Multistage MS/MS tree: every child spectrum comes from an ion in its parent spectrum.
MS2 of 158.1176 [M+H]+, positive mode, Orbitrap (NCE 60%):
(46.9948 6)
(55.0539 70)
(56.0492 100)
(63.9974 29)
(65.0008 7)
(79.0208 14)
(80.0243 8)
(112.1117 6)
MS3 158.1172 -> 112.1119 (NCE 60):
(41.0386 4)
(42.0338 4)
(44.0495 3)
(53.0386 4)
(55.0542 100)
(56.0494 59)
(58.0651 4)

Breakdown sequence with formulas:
C8H16NO2+ -(CH2O2)-> C7H14N+
1. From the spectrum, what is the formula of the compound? C8H15NO2
2. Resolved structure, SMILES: CC1CCC(C)N1CC(=O)O
